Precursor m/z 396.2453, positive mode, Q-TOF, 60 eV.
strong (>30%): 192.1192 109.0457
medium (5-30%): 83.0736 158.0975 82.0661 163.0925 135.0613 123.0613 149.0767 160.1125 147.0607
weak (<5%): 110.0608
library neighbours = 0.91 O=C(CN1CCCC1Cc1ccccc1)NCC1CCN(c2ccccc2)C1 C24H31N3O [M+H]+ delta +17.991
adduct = [M+H]+
neutral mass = 395.2373
formula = C24H30FN3O
fragments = 192.1192 C12H15FN+, 109.0457 C7H6F+, 83.0736 C5H9N+
smiles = O=C(CN1CCCC1Cc1cccc(F)c1)NCC1CCN(c2ccccc2)C1
